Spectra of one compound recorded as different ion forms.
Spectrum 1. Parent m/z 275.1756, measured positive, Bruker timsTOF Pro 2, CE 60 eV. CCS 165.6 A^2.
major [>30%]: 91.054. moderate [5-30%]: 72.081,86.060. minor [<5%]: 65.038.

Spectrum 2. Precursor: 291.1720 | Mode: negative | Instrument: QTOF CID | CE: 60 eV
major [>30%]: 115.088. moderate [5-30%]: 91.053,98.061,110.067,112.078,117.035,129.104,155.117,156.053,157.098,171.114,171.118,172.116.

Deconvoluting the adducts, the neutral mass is 292.1789 from 275.1756 as [M+H-H2O]+; 292.1793 from 291.1720 as [M-H]-.
Question: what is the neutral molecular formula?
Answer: C16H24N2O3
Question: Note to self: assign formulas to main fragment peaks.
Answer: from the [M+H-H2O]+ precursor, 91.054 C7H7+; 86.060 C4H8NO+; 72.081 C4H10N+; 65.038 C5H5+
Question: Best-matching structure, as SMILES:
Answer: CCCC(NC(=O)Cc1ccccc1)C(=O)NCC(C)O
